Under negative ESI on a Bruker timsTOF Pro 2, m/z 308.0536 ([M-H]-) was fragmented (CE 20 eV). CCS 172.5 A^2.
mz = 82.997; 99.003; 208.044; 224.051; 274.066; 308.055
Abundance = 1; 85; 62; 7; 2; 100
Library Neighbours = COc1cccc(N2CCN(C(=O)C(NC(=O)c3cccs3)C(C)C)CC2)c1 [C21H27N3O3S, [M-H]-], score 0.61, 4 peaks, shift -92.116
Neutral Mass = 309.0606
Candidate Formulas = C13H15N3O2S2 (+1.0 ppm), C10H13F2N3O4S (+4.5 ppm), C15H16ClNO2S (+6.0 ppm); 66 CHNOPSFCl formulas within 10 ppm
Formula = C13H15N3O2S2
Rdbe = 8
Smiles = CC(C)C(NC(=O)c1cccs1)C(=O)Nc1nccs1
